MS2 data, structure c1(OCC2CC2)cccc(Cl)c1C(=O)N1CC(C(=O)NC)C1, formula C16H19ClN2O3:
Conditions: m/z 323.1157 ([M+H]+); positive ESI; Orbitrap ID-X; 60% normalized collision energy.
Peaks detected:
mass_to_charge <- c(44.0493, 53.0383, 55.0176, 55.0540, 58.0285, 68.0492, 86.0597, 98.9994, 115.0864, 116.0705, 154.9894)
intensity <- c(10, 3, 22, 64, 10, 15, 100, 15, 27, 2, 91)
